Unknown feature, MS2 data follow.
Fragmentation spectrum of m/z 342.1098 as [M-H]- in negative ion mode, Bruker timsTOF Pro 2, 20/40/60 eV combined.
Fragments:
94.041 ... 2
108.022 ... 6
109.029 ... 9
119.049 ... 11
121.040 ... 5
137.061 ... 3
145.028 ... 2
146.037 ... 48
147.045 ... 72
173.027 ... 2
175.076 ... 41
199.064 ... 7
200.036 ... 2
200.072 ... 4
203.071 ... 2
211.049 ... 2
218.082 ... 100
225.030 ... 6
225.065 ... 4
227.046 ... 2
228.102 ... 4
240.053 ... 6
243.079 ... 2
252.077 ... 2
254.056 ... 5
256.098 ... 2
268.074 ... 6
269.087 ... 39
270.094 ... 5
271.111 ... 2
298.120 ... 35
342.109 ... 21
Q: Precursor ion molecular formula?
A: C17H16N3O5-
Q: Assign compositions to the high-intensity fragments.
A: 298.120 C16H16N3O3-, 268.074 C14H10N3O3-, 218.082 C12H12NO3-, 175.076 C11H11O2-, 147.045 C9H7O2-, 146.037 C7H4N3O-, 119.049 C8H7O-, 109.029 C6H5O2-
Q: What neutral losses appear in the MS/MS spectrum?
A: CO2 (carbon dioxide) to 298.120; C3H6O2 (C3H6O2 (methyl acetate or propionic acid)) to 268.074
Q: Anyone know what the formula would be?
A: C17H17N3O5
Q: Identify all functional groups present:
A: carboxylic acid, amide, benzene ring, pyrazole
Q: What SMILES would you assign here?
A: CCOc1cccc2c1OCC(C(=O)Nc1ccn(CC(=O)O)n1)=C2
